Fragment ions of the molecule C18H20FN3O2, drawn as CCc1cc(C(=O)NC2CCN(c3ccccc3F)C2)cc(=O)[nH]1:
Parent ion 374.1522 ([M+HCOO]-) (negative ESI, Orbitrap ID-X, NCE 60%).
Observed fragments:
41.998=14
44.998=12
66.034=2
94.029=13
94.066=16
107.037=6
120.045=3
122.061=100
328.146=4
